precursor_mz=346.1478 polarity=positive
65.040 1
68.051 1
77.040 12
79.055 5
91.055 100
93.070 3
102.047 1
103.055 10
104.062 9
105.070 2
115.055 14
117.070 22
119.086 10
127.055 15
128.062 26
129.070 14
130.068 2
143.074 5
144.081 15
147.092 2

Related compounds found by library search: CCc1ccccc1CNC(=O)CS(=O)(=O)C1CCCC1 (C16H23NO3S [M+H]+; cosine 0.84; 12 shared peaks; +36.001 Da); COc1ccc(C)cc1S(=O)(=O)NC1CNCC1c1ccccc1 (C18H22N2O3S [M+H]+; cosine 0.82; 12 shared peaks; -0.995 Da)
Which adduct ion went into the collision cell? [M+H]+
Candidate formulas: C19H23NO3S (+1.9 ppm), C16H22ClF2N3O (-4.1 ppm), C18H26Cl2FN (-6.1 ppm), C16H19N5O4 (-9.2 ppm); 59 CHNOPSFCl formulas within 10 ppm
Which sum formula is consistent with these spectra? C19H23NO3S
Report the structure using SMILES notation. CC(C)c1ccc(S(=O)(=O)N2CC(O)CC2c2ccccc2)cc1
Which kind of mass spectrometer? Bruker timsTOF Pro 2
Which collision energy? 60 eV
Collision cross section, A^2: 175.8
